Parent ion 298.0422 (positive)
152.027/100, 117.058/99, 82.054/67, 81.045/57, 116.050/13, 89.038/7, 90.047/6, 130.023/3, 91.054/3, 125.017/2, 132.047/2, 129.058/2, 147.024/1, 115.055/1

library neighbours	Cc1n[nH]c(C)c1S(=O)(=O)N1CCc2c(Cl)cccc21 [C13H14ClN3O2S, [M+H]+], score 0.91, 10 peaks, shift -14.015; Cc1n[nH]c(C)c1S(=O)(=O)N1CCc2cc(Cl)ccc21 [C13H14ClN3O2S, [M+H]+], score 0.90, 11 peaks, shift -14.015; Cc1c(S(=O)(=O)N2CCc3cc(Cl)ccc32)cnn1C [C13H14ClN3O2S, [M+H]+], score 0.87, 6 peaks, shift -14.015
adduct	[M+H]+
neutral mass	297.0339
candidate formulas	C12H12ClN3O2S (+3.5 ppm), C7H12ClF4N3OS (+7.9 ppm), C7H10ClF2N7S (-8.7 ppm), C14H13Cl2NO2 (+8.7 ppm); 60 CHNOPSFCl formulas within 10 ppm
formula	C12H12ClN3O2S
fragments	117.058 C8H7N+; 82.054 C4H6N2+; 81.045 C4H5N2+
smiles	Cn1cc(S(=O)(=O)N2CCc3c(Cl)cccc32)cn1
instrument	Bruker timsTOF Pro 2
collision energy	60 eV
ccs	166.9
